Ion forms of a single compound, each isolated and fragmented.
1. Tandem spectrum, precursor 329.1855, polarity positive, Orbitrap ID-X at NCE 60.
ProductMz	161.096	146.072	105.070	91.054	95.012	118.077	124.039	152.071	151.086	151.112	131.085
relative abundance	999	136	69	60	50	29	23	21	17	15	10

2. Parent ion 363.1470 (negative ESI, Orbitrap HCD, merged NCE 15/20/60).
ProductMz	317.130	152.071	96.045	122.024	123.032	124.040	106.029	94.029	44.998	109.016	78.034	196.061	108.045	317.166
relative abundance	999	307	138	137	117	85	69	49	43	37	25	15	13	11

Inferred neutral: 328.1782 from 329.1855 as [M+H]+, 328.1776 from 363.1470 as [M+Cl]-
1. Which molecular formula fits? C19H24N2O3
2. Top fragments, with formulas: from the [M+H]+ precursor, 161.096 C11H13O+, 146.072 C10H10O+, 95.012 C5H3O2+
3. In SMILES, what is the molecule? CC(C)(C)c1ccc(C(=O)NCCCNC(=O)c2ccco2)cc1
